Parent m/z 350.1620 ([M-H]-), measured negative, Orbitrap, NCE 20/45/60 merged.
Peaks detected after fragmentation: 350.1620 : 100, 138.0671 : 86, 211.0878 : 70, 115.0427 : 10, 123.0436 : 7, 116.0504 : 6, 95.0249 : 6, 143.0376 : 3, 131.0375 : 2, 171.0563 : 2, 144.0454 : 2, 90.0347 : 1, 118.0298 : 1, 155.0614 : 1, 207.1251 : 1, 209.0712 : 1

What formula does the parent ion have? C19H20N5O2-. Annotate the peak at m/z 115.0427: C8H5N-. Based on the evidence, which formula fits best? C19H21N5O2. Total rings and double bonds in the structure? 12. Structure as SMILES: CN(C)c1cncc(OC2CCN(C(=O)c3ccc4[nH]ccc4c3)C2)n1.
